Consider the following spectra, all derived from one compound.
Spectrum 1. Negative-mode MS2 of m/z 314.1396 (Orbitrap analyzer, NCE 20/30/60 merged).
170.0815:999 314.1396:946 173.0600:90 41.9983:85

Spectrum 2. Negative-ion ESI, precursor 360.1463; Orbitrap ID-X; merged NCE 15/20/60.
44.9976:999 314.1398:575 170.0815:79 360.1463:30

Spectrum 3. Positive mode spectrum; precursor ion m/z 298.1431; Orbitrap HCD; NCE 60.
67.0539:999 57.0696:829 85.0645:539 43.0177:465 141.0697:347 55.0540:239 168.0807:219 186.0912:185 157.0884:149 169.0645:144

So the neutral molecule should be 315.1469 from 314.1396 as [M-H]-; 315.1481 from 360.1463 as [M+HCOO]-; 315.1464 from 298.1431 as [M+H-H2O]+.
Top-ranked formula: C18H21NO4
Fragmentation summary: from the [M-H]- precursor, 173.0600 C11H9O2-; 170.0815 C8H12NO3-; 41.9983 CNO-
Report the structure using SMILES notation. O=C(NCC(O)c1ccc(-c2ccco2)cc1)C1CCOCC1
What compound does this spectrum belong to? N-{2-[4-(furan-2-yl)phenyl]-2-hydroxyethyl}oxane-4-carboxamide
